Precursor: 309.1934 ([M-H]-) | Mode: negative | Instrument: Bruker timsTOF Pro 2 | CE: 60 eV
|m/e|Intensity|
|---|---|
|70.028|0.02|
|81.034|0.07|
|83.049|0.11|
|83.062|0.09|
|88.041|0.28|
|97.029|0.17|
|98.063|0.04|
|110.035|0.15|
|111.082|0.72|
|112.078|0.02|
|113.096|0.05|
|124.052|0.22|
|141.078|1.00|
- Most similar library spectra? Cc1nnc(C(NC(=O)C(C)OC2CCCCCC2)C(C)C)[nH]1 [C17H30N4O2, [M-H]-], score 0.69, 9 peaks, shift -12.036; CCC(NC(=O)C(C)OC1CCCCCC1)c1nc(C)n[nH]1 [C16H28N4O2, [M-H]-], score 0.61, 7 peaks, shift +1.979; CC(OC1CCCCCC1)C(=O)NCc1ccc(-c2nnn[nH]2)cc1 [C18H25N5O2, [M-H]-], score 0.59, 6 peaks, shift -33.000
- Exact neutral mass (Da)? 310.2005
- Possible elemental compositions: C15H26N4O3 (+0.6 ppm), C14H30O7 (+4.9 ppm), C14H31ClN2O3 (-5.3 ppm), C15H26F4N2 (-8.2 ppm); 14 CHNOPSFCl formulas within 10 ppm
- Molecular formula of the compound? C15H26N4O3
- Peak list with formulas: 141.078 C5H9N4O-, 124.052 C5H6N3O-, 111.082 C7H11O-, 110.035 C4H4N3O-, 97.029 C5H5O2-, 88.041 C3H6NO2-, 83.049 C5H7O-, 81.034 C5H5O-
- Identified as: 2-(cycloheptyloxy)-N-[3-(5-oxo-2,5-dihydro-1H-1,2,4-triazol-3-yl)propyl]propanamide
- Assigned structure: CC(OC1CCCCCC1)C(=O)NCCCc1nc(=O)[nH][nH]1
